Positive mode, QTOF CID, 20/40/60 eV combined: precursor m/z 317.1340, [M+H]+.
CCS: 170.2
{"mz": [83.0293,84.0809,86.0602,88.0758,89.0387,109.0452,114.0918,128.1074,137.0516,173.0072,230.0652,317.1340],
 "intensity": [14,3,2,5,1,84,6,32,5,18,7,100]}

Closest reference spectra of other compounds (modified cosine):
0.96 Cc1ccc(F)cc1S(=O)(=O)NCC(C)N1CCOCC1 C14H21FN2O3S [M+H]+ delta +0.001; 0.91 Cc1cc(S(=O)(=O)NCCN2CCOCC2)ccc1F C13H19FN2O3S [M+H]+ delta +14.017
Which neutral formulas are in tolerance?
C11H22F2N2O4S (-0.4 ppm), C8H21ClN6O5 (+1.7 ppm), C14H21FN2O3S (+3.3 ppm), C16H19F3O3 (-6.0 ppm); 51 CHNOPSFCl formulas within 10 ppm
What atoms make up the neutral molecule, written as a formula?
C14H21FN2O3S
SMILES:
Cc1ccc(S(=O)(=O)NCC(C)N2CCOCC2)cc1F
